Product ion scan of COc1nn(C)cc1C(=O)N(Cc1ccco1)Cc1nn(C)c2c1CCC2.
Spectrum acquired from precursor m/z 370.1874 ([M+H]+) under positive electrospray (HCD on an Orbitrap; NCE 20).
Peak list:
# s over 30%
135.092,203.118,215.118
# m 5 to 30%
81.033,139.050,178.098,193.097,247.155,288.146,370.187
